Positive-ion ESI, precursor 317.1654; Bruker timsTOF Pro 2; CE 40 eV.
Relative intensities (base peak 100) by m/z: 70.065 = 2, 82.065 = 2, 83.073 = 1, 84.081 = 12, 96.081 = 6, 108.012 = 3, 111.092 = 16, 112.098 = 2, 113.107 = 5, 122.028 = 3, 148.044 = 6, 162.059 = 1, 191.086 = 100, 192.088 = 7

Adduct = [M+H]+
Formula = C13H24N4O3S
Smiles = CC(C)(C)c1nc(CN2CCCC(NS(C)(=O)=O)C2)no1
